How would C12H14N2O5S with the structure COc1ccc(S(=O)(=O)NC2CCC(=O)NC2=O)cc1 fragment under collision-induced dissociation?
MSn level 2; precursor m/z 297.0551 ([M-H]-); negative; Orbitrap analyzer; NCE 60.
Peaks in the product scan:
41.998(0.05) (CNO-)
63.962(1.00) (O2S-)
64.970(0.03) (HO2S-)
79.957(0.03) (O3S-)
92.026(0.06) (C6H4O-)
93.034(0.13) (C6H5O-)
107.037(0.87)
108.021(0.30)
123.045(0.03)
155.988(0.16) (C6H4O3S-)
170.998(0.43) (C6H5NO3S-)
171.012(0.82) (C7H7O3S-)
183.011(0.22) (C8H7O3S-)
186.022(0.29) (C7H8NO3S-)
